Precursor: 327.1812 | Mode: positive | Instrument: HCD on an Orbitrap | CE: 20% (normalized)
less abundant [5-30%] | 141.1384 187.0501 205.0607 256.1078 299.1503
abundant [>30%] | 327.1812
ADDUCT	[M+H]+
FORMULA	C18H22N4O2
SMILES	c1(C(=O)N2CCC(N3CCCC3)C2)c[nH]c2nc(C)ccc2c1=O
